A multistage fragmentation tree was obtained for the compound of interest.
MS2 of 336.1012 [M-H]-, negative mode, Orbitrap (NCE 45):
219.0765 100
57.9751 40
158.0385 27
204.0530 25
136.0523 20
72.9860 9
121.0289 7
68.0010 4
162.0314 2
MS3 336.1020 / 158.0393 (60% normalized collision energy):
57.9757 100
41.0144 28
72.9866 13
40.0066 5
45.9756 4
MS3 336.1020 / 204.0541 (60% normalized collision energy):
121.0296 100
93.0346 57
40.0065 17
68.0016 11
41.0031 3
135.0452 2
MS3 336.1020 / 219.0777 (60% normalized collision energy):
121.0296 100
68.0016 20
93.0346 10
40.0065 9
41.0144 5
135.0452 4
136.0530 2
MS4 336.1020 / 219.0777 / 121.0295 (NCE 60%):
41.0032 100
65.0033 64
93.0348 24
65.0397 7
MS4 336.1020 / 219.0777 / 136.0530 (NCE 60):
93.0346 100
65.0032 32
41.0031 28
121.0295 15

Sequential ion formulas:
C15H18N3O4S-, minus C10H10O3 gives C5H8N3OS-
FORMULA	C15H19N3O4S
SMILES	CCOCc1nnc(NC(=O)Cc2ccc(OC)c(OC)c2)s1
